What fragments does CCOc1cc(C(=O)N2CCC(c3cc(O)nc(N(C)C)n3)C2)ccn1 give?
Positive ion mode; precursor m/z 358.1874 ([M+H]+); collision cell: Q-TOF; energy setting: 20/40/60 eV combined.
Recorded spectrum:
strong (>30%): 358.188 [C18H24N5O3+]
medium (5-30%): 94.029 [C5H4NO+] 122.024 [C6H4NO2+] 150.056 [C8H8NO2+] 180.114 [C9H14N3O+] 192.114 [C10H14N3O+] 330.157 [C16H20N5O3+]
weak (<5%): 66.035 [C4H4N+] 71.061 110.060 [C6H8NO+] 122.061 [C7H8NO+] 210.124
